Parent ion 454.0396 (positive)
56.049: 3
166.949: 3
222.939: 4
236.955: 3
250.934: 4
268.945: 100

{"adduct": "[M+H]+", "formula": "C21H16BrN3O4", "name": "6-bromo-N-(1,5-dimethyl-3-oxo-2-phenyl-2,3-dihydro-1H-pyrazol-4-yl)-2-oxo-2H-chromene-3-carboxamide", "smiles": "n1(-c2ccccc2)c(=O)c(NC(=O)c2cc3cc(Br)ccc3oc2=O)c(C)n1C", "instrument": "Orbitrap ID-X", "collision_energy": "60% (normalized)"}
